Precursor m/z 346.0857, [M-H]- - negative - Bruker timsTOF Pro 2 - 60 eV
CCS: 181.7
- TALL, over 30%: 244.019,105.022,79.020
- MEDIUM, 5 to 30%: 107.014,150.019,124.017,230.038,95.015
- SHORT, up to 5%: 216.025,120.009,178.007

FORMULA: C18H18ClNO4
RDBE: 10
GROUPS: ester; amide; methoxy; benzene ring; furan; aryl chloride
SMILES: C(=O)(Cc1occc1C(=O)NC1(c2ccc(Cl)cc2)CCC1)OC
NAME: methyl 2-(3-{[1-(4-chlorophenyl)cyclobutyl]carbamoyl}furan-2-yl)acetate
